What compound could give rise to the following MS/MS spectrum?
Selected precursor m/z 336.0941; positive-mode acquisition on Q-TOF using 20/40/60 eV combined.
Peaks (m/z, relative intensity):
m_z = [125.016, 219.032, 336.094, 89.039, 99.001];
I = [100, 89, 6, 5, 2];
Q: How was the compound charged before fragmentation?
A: [M+H]+
Q: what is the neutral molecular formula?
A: C16H18ClN3OS
Q: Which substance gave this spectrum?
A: 1-[(2-chlorophenyl)methyl]-N-(thian-4-yl)-1H-pyrazole-4-carboxamide
Q: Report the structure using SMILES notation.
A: N(C(=O)c1cnn(Cc2ccccc2Cl)c1)C1CCSCC1
